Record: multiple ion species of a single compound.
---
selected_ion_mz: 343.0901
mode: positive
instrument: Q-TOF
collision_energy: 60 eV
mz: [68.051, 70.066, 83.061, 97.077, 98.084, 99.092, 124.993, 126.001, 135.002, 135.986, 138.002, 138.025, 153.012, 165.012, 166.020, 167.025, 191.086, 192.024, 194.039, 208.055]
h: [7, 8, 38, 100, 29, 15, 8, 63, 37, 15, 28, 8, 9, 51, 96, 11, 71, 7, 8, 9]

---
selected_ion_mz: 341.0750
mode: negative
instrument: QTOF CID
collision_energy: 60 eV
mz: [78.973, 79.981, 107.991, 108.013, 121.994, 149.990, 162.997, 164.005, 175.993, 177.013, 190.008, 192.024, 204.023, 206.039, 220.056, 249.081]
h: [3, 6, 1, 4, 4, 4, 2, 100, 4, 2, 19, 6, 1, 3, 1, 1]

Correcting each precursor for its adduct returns 342.0828 from 343.0901 as [M+H]+, 342.0823 from 341.0750 as [M-H]-.
FORMULA: C13H18N4O3S2
FRAGMENTS: from the [M+H]+ precursor, 191.086 C7H15N2O2S+; 166.020 C7H6N2OS+; 165.012 C7H5N2OS+; 97.077 C5H9N2+; 83.061 C4H7N2+
SMILES: CCS(=O)(=O)N1CCN(Cc2nc3ccsc3c(=O)[nH]2)CC1
